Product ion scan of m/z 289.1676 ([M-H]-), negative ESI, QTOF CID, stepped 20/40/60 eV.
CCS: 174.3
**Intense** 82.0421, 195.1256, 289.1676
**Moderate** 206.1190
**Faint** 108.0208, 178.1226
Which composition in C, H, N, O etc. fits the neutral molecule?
C15H22N4O2
Give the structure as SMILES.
C(C(C)C)C(NC(=O)C1CC=CC1)C(=O)Nc1cc[nH]n1
